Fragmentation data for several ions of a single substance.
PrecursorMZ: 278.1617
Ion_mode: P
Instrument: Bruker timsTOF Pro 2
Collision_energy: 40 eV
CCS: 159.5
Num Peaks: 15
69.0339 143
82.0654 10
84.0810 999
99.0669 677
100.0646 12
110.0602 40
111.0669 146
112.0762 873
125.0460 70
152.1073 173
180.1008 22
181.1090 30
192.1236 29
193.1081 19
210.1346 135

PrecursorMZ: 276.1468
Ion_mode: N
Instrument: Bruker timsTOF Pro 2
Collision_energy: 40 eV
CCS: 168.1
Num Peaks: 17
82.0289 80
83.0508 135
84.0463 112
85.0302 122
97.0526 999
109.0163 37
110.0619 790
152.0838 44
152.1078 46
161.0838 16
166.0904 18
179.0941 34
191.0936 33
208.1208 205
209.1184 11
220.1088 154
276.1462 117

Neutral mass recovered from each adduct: 277.1544 from 278.1617 as [M+H]+, 277.1541 from 276.1468 as [M-H]-.
Question: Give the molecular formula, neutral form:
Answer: C13H19N5O2
Question: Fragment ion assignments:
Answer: from the [M+H]+ precursor, 152.1073 C9H14NO+; 112.0762 C6H10NO+; 111.0669 C4H7N4+; 99.0669 C3H7N4+; 84.0810 C5H10N+
Question: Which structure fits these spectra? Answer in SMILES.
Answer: Cn1ncnc1NC(=O)C1CCCN(C(=O)C2CC2)C1
